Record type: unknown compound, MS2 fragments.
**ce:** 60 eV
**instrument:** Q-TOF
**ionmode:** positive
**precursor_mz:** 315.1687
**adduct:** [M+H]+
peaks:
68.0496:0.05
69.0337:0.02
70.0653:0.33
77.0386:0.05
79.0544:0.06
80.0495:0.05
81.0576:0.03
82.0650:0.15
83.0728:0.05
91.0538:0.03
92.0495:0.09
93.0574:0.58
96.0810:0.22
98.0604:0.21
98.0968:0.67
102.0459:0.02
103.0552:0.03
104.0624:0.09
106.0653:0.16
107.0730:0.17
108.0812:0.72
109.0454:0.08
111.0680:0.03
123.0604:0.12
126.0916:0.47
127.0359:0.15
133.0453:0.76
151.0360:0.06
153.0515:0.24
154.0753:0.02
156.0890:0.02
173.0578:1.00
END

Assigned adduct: [M+H]+. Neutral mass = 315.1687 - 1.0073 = 314.1614 Da.
The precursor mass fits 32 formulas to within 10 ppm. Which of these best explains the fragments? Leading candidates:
C11H19FN8O2 -0.2 ppm, 79%
C16H21F3N2O +2.6 ppm, 99%
C14H18N8O +3.4 ppm, 78%
C16H24F2N2S -4.5 ppm, 72%
C19H20F2N2 +6.3 ppm, 72%
Fragment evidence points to C16H21F3N2O; deviation +2.6 ppm, 6 rings plus double bonds.
Annotated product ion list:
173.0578 C9H8F3+, loss of C7H14N2O
153.0515 C9H7F2+, loss of C7H15FN2O
133.0453 C9H6F+, loss of C7H16F2N2O
126.0916 C7H12NO+, loss of C9H10F3N
108.0812 C7H10N+, loss of C9H12F3NO
98.0968 C6H12N+, loss of C10H10F3NO
96.0810 C6H10N+, loss of C10H12F3NO
93.0574 C6H7N+, loss of C10H15F3NO
70.0653 C4H8N+, loss of C12H14F3NO
Which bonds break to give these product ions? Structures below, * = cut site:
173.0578 *Cc1ccc(C(F)(F)F)cc1C
126.0916 *C(=O)C1CCN(C)CC1
98.0968 *C1CCN(C)CC1
96.0810 *C1CCN(C)CC1
The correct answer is 1-methyl-N-{[2-methyl-4-(trifluoromethyl)phenyl]methyl}piperidine-4-carboxamide, C16H21F3N2O, SMILES Cc1cc(C(F)(F)F)ccc1CNC(=O)C1CCN(C)CC1.
